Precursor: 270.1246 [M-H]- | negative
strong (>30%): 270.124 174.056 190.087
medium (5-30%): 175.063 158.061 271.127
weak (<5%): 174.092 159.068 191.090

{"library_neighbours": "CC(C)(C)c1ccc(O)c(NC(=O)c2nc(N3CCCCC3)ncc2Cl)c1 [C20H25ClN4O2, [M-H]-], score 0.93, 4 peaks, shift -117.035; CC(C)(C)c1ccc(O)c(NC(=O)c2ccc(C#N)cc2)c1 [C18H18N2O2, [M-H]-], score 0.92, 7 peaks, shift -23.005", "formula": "C15H17N3O2", "fragments": "190.087 C11H12NO2-, 175.063 C10H9NO2-, 174.092 C11H12NO-, 174.056 C10H8NO2-, 158.061 C10H8NO-", "smiles": "n1ccncc1C(=O)Nc1cc(C(C)(C)C)ccc1O", "instrument": "Bruker timsTOF Pro 2", "collision_energy": "20/40/60 eV combined", "ccs": "170.0"}
